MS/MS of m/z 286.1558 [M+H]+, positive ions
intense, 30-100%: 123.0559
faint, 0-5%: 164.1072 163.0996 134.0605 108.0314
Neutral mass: 285.1477. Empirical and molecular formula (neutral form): C16H19N3O2. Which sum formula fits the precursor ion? C16H20N3O2+. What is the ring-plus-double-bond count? 9. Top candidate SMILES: C1(C)CN(C(=O)c2cc(CC)n[nH]2)c2ccc(C)cc2O1. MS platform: Bruker timsTOF Pro 2. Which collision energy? 40 eV. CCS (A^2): 165.9.
